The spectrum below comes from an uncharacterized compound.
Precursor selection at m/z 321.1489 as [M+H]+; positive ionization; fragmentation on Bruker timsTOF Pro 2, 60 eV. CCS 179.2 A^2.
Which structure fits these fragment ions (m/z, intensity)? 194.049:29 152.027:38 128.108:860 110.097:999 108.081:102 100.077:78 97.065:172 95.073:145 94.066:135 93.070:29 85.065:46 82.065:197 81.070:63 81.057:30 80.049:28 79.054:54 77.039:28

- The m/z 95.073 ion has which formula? C6H9N+
- Provide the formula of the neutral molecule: C16H21ClN4O
- Identify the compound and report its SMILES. Cn1c(CN2CCCC(O)CC2)nnc1-c1ccc(Cl)cc1
